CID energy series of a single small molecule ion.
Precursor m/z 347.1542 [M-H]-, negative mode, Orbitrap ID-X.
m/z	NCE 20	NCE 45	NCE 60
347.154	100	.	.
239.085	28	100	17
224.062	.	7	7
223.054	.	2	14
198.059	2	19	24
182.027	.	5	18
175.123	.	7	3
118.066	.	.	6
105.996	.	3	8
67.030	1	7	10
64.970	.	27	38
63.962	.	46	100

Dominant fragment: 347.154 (C17H23N4O2S-) at low energy, 63.962 (O2S-) at high energy.
Fragments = 239.085 C11H15N2O2S-, 223.054 C10H11N2O2S-, 198.059 C9H12NO2S-, 182.027 C8H8NO2S-, 64.970 HO2S-, 63.962 O2S-
Formula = C17H24N4O2S
Smiles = Cc1ccc(S(=O)(=O)NC2CC(Cn3cccn3)C2)cc1N(C)C
